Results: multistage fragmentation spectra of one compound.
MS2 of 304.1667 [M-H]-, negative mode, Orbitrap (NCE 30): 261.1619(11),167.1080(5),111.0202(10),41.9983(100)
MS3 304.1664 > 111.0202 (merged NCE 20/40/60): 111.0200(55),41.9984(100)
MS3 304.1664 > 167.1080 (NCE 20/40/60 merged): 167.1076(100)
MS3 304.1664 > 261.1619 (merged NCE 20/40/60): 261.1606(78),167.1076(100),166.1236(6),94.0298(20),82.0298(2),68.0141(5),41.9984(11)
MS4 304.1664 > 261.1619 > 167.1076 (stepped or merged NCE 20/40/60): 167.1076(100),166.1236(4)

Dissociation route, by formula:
C16H22N3O3- -(C12H19NO)-> C4H3N2O2-
C16H22N3O3- -(CHNO)-> C15H21N2O2-
What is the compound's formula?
C16H23N3O3
Which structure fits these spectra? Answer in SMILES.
O=C(NCCn1ccc(=O)[nH]c1=O)C1CC1C1CCCCC1
